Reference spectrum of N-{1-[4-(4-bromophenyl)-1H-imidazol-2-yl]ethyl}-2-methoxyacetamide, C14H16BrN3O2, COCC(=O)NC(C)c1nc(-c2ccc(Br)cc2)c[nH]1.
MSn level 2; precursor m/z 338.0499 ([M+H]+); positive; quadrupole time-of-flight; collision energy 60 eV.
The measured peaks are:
Product m/z	89.039	90.046	102.047	117.058	143.073	144.069	169.077	170.084
Int.	73	176	105	999	94	91	290	643
ion	-	-	-	-	-	C9H8N2+	C11H9N2+	C11H10N2+
